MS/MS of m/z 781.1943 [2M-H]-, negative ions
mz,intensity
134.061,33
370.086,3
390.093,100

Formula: C18H18FN3O4S
Groups: amide; aniline nitrogen; sulfonamide; benzene ring; aryl fluoride
Name: 4-({[5-(1,1-dioxo-1lambda6,2-thiazolidin-2-yl)-2-fluorophenyl]carbamoyl}methyl)benzamide
Smiles: NC(=O)c1ccc(CC(=O)Nc2cc(N3CCCS3(=O)=O)ccc2F)cc1
Instrument: Bruker timsTOF Pro 2
Collision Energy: stepped 20/40/60 eV
Ccs: 248.5
